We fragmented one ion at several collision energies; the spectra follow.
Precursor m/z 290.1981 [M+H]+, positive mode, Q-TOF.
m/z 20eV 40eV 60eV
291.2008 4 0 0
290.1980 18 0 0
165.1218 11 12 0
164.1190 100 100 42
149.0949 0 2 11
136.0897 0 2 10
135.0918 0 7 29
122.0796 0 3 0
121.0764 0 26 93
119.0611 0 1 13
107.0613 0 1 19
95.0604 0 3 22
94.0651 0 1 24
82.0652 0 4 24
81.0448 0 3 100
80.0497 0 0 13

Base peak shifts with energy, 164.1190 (C9H14N3+) first, then 81.0448 (C4H5N2+) at the top of the ramp.
{"formula": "C15H23N5O", "smiles": "CC(C)(C)c1nnc(CN2CCCC(c3ccn[nH]3)C2)o1"}
